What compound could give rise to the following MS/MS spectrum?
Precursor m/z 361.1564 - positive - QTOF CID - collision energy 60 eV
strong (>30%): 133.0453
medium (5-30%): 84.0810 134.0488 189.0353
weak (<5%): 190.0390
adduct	[M+H]+
formula	C19H21FN2O4
smiles	CCOC(=O)N1CCC(NC(=O)c2ccc(-c3ccc(F)cc3)o2)CC1
